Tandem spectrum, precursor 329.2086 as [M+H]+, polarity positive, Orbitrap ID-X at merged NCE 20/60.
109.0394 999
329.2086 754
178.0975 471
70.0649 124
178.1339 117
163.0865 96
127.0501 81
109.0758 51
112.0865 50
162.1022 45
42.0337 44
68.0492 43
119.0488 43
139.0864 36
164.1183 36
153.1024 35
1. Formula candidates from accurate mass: C17H24N6O (+0.5 ppm), C22H26F2 (+3.2 ppm), C16H28N2O5 (+4.6 ppm); 12 CHNOPSFCl formulas within 5 ppm
2. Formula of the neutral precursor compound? C17H24N6O
3. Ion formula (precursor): C17H25N6O+
4. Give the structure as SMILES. Cc1cc(N2CCN(C(=O)c3ccnn3C)CC2)nc(C(C)C)n1
